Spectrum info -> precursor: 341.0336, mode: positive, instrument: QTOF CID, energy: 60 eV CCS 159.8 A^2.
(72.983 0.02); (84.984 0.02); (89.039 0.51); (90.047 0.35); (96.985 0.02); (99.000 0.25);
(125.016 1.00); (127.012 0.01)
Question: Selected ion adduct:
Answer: [M+H]+
Question: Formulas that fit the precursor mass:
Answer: C12H12ClF3N2O2S (+0.9 ppm), C15H11ClF2N2OS (+4.3 ppm), C11H16O8S2 (-6.9 ppm); 130 CHNOPSFCl formulas within 10 ppm
Question: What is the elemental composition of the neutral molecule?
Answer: C12H12ClF3N2O2S
Question: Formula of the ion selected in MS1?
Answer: C12H13ClF3N2O2S+
Question: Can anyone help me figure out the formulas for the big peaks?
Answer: 90.047 C7H6+; 89.039 C7H5+
Question: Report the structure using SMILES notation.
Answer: Cc1ccc(Cl)c(S(=O)(=O)N(CCC#N)CC(F)(F)F)c1
